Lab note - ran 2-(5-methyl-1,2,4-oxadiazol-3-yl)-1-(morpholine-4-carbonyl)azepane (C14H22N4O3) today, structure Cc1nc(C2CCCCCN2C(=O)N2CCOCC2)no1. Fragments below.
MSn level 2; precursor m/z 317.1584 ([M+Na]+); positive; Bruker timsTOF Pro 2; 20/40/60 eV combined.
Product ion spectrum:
Intense [30-100%]: 114.055 [C5H8NO2+] / 211.144 [C11H19N2O2+] / 317.159 [C14H22N4NaO3+]
Moderate [5-30%]: 70.029 [C3H4NO+]
CCS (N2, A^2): 172.7
